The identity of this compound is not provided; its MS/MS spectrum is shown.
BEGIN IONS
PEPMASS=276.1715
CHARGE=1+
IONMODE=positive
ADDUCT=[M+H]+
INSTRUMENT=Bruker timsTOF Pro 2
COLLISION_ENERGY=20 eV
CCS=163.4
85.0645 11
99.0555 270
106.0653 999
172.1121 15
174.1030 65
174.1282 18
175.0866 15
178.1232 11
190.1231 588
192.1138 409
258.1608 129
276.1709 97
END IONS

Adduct [M+H]+ -> M = 276.1715 - 1.0073 = 275.1642 Da
Note: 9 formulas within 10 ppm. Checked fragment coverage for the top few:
C8H21N9S +0.6 ppm, 39%
C12H22FN3O3 -1.1 ppm, 16%
C15H21N3O2 +3.1 ppm, 100%
C10H22ClN7 +6.2 ppm, 40%
C8H18FN9O +8.7 ppm, 95%
Looks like C15H21N3O2 is the answer: fragments fit, +3.1 ppm, RDBE 7.
Breaking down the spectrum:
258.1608 C15H20N3O+, loss of water (H2O)
192.1138 C10H14N3O+, loss of C5H8O
190.1231 C12H16NO+, loss of C3H6N2O
174.1030 C10H12N3+, loss of C5H10O2
106.0653 C7H8N+, loss of C8H14N2O2
99.0555 C4H7N2O+, loss of C11H15NO
Taken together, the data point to N(C(=O)C(C)CC)c1ccccc1CN1CCNC1=O (C15H21N3O2).
